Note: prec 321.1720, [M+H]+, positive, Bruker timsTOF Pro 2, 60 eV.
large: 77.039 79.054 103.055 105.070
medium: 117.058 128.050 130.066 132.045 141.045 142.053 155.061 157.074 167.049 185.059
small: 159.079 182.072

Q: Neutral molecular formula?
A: C19H20N4O
Q: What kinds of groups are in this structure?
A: urea; benzene ring; pyrazole
Q: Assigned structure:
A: Cn1cc(-c2ccccc2)c(NC(=O)NCCc2ccccc2)n1
